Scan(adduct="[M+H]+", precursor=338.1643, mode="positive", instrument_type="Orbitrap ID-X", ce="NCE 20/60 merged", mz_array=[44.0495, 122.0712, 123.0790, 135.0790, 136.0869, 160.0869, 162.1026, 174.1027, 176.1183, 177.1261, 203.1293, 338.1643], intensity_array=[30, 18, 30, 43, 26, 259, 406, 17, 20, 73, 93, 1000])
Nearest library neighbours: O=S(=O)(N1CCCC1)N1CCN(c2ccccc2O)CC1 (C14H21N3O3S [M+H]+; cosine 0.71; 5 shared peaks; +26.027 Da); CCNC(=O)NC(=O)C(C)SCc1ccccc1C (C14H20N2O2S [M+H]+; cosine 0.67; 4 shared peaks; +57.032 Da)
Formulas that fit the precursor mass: C15H23N5O2S (-0.7 ppm), C13H25FN3O4P (+1.0 ppm), C10H24ClN9S (+1.9 ppm), C12H21F2N5O4 (+2.6 ppm); 17 CHNOPSFCl formulas within 5 ppm
Identify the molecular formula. C15H23N5O2S
Key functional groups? sulfonamide, pyrrolidine, pyrimidine
Top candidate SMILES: Cc1cc(N2CC3CN(S(=O)(=O)N4CCCC4)CC3C2)ncn1
